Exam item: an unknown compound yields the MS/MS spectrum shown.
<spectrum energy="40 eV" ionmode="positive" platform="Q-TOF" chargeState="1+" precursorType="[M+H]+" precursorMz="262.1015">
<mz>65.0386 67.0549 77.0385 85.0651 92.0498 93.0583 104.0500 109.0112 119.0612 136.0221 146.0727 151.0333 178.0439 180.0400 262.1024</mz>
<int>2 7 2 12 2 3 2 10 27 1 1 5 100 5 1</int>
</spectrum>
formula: C13H15N3OS
smiles: c1ccc(-n2cnnc2SCC2CCCO2)cc1
name: 3-{[(oxolan-2-yl)methyl]sulfanyl}-4-phenyl-4H-1,2,4-triazole
